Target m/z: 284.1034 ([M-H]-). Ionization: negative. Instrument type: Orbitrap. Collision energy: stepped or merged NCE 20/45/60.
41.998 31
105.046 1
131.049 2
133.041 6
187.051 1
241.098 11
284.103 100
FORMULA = C15H15N3O3
FRAGMENTS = 133.041 C7H5N2O-; 41.998 CNO-
SMILES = O=C(Nc1ccc(-c2noc(=O)[nH]2)cc1)C1CC=CCC1
